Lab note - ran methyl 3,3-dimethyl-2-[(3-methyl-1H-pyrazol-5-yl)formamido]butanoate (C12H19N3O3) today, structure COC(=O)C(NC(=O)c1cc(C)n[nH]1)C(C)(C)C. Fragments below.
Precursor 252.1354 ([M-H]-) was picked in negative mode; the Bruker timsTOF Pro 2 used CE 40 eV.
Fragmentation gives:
dominant (30-100%): 106.0415 108.0339 120.0205 136.0520
intermediate (5-30%): 81.0465 119.0486 135.0434 135.0932 140.0345 163.0394 192.1149
minor (0-5%): 65.0153
CCS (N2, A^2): 166.3
